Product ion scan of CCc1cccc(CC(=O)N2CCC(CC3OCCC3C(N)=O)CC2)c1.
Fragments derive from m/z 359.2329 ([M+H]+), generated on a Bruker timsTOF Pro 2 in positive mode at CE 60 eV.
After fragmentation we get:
<peaks>
79.0550 <6> <C6H7+>
81.0706 <8> <C6H9+>
82.0658 <10> <C5H8N+>
91.0549 <24> <C7H7+>
93.0707 <7> <C7H9+>
103.0547 <7> <C8H7+>
104.0623 <7> <C8H8+>
108.0817 <7> <C7H10N+>
110.0972 <12> <C7H12N+>
117.0706 <8> <C9H9+>
119.0865 <100> <C9H11+>
196.1344 <7> <C11H18NO2+>
</peaks>
Ion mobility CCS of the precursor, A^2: 190.6
